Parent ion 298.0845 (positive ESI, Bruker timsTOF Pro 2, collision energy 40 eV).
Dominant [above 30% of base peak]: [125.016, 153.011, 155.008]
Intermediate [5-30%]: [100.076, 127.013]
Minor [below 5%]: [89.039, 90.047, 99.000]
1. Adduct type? [M+H]+
2. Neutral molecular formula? C14H16ClNO4
3. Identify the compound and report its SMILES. Cc1cc(C(=O)NC2(C(=O)O)CCOCC2)ccc1Cl
